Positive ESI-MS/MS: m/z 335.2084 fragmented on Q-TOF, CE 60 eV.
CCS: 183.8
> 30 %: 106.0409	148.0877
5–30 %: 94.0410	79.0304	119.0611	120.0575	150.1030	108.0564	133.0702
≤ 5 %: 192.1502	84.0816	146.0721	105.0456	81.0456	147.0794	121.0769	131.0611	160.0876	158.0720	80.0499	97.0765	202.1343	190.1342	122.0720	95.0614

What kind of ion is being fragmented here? [M+H]+
Calc. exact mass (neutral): 334.2005
Predicted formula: C17H26N4O3
Determine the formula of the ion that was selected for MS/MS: C17H27N4O3+
Which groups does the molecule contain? amide, methoxy, morpholine, pyrrolidine, pyrimidine
Structure, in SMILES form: COCC1CN(C(=O)c2ccnc(N3CCCC3)n2)CC(C)(C)O1
